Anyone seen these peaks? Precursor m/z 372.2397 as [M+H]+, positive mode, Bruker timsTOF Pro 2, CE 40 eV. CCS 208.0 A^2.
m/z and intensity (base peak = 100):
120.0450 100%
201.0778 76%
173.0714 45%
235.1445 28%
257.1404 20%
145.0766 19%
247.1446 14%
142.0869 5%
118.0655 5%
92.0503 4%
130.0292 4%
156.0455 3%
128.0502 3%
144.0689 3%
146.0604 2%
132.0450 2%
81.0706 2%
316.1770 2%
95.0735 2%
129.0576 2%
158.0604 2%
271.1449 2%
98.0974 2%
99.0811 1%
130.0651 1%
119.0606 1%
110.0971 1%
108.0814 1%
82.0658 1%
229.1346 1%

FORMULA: C20H29N5O2
SMILES: C1CC(CO)CCN1C(=O)c1ccc(NCc2cn(C(C)(C)C)nn2)cc1
NAME: [1-(4-{[(1-tert-butyl-1H-1,2,3-triazol-4-yl)methyl]amino}benzoyl)piperidin-4-yl]methanol
